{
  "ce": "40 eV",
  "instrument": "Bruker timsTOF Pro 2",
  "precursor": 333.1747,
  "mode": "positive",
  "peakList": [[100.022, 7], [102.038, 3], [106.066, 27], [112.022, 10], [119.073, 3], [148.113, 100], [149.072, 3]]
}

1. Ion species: [M+H]+
2. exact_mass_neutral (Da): 332.1671
3. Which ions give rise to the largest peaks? 149.072 C8H9N2O+; 148.113 C10H14N+; 112.022 C5H6NS+; 106.066 C7H8N+; 100.022 C4H6NS+
4. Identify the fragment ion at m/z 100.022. C4H6NS+
5. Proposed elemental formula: C17H24N4OS
6. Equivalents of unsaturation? 8
7. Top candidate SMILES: c1nc(C)c(CN(C)C(=O)NCc2ccc(NCCC)cc2)s1
